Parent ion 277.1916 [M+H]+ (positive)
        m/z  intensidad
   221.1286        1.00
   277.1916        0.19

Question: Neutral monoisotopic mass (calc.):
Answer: 276.1838
Question: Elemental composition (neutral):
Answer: C16H24N2O2
Question: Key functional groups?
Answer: tertiary amine, carbamate, benzene ring, pyrrolidine
Question: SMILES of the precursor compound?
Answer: CC(C)(C)OC(=O)NC1CCN(Cc2ccccc2)C1
Question: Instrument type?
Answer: Orbitrap ID-X
Question: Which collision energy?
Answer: NCE 15
